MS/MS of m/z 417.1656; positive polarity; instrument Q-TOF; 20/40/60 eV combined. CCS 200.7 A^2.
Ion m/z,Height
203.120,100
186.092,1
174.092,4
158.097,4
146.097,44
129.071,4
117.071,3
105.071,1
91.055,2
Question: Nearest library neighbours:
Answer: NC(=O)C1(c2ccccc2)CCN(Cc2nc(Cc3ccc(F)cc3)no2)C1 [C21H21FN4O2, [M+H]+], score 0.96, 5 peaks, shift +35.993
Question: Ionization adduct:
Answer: [M+H]+
Question: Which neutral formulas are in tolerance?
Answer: C16H25ClN6O5 (+2.0 ppm), C20H19F3N6O (+2.6 ppm), C17H28N4O4S2 (+7.5 ppm), C12H18F6N10 (-8.9 ppm); 168 CHNOPSFCl formulas within 10 ppm
Question: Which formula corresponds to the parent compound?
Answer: C20H19F3N6O
Question: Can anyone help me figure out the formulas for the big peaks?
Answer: 203.120 C12H15N2O+, 174.092 C11H12NO+
Question: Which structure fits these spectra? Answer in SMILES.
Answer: c1cc(-n2nnnc2CN2CCC(C(N)=O)(c3ccccc3)C2)ccc1C(F)(F)F
